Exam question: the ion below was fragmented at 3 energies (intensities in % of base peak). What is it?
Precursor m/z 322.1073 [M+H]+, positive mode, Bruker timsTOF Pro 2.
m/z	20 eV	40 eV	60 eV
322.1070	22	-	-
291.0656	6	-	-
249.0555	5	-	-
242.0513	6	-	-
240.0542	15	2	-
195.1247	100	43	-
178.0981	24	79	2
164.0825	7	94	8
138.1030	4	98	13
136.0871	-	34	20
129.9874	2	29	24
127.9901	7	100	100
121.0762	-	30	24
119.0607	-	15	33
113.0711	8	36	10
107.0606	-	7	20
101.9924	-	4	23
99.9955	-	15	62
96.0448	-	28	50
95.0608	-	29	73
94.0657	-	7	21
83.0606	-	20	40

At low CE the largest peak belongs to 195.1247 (C9H15N4O+); by high CE, 127.9901 (C5H3ClNO+) is largest.
1. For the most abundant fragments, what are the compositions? 240.0542 C10H11ClN3O2+, 195.1247 C9H15N4O+, 178.0981 C9H12N3O+, 164.0825 C8H10N3O+, 138.1030 C7H12N3+, 136.0871 C7H10N3+, 127.9901 C5H3ClNO+, 121.0762 C7H9N2+
2. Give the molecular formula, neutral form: C14H16ClN5O2
3. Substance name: 4-chloro-N-[(2R,3R)-1-methyl-2-(1-methyl-1H-pyrazol-5-yl)-5-oxopyrrolidin-3-yl]-1H-pyrrole-2-carboxamide
4. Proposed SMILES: CN1C(=O)CC(NC(=O)c2cc(Cl)c[nH]2)C1c1ccnn1C
